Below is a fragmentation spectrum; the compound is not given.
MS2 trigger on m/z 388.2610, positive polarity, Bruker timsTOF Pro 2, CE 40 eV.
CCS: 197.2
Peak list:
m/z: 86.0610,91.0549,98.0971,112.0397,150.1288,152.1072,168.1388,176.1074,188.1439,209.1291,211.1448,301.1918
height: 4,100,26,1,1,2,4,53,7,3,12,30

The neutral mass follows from [M+H]+ as 388.2610 - 1.0073 = 387.2537 Da.
The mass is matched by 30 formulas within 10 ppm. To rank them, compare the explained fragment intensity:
C15H33N9OS +2.2 ppm, 100%
C22H33N3O3 +4.0 ppm, 100%
C16H34N7O2P +6.6 ppm, 100%
Tie-break: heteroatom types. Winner C22H33N3O3 (+4.0 ppm, RDBE 8); runner-up C15H33N9OS needs more element kinds.
Explaining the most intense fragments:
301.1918 C18H25N2O2+, loss of morpholine (C4H9NO)
211.1448 C11H19N2O2+, loss of C11H15NO
176.1074 C11H14NO+, loss of C11H20N2O2
168.1388 C10H18NO+, loss of C12H16N2O2
98.0971 C6H12N+, loss of C16H22N2O3
91.0549 C7H7+, loss of C15H27N3O3; benzyl/tropylium
86.0610 C4H8NO+, loss of C18H26N2O2
For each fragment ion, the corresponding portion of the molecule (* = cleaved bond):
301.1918 *C1(NC(=O)C2CN(Cc3ccccc3)CCO2)CCCCC1
211.1448 *C(=O)NC1(C(=O)NCCC)CCCCC1
176.1074 *C1CN(Cc2ccccc2)CCO1
168.1388 *C1(C(=O)NCCC)CCCCC1
Match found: C22H33N3O3 / CCCNC(=O)C1(NC(=O)C2CN(Cc3ccccc3)CCO2)CCCCC1
